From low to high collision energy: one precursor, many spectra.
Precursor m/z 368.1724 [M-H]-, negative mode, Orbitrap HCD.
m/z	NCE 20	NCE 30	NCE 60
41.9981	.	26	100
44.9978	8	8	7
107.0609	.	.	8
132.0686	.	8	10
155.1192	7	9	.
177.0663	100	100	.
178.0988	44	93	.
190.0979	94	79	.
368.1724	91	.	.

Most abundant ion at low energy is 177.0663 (C9H9N2O2-); at high energy it is 41.9981 (CNO-).
Top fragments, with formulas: 190.0979 C10H12N3O-, 178.0988 C9H12N3O-, 177.0663 C9H9N2O2-, 41.9981 CNO-
Which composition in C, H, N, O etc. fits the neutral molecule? C19H23N5O3
Candidate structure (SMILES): c1(C(=O)N2CCC(C3CC3)C2c2n[nH]c(=O)n2C)cnc2c(c1)CCOC2
